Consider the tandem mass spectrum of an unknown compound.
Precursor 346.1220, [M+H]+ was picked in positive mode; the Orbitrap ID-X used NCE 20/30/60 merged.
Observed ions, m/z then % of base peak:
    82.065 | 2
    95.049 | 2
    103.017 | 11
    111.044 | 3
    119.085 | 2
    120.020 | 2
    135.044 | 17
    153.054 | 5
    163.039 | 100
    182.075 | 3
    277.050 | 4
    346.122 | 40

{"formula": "C17H19N3O3S", "smiles": "c1cc(C(=O)OC)ccc1C(=O)N1CCC(c2nnc(C)s2)CC1"}
